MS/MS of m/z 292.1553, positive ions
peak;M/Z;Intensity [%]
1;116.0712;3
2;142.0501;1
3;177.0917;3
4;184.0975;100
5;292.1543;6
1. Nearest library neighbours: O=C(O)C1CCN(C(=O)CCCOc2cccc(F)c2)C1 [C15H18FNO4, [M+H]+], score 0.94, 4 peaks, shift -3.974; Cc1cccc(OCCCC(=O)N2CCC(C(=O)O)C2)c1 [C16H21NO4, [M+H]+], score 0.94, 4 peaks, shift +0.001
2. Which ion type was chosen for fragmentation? [M+H]+
3. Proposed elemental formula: C16H21NO4
4. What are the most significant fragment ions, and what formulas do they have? 184.0975 C9H14NO3+; 116.0712 C5H10NO2+
5. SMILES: Cc1ccccc1OCCCC(=O)N1CCC(C(=O)O)C1
6. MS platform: Bruker timsTOF Pro 2
7. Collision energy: 20 eV
8. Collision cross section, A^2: 170.9
